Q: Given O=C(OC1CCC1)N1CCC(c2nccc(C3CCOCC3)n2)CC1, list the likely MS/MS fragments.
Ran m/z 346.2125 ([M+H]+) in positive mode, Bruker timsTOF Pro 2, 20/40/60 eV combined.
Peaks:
171.0922,5 | 185.1081,6 | 231.1503,31 | 246.1606,15 | 248.1768,37 | 274.1559,92 | 302.2238,24 | 346.2130,100
CCS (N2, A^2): 181.7
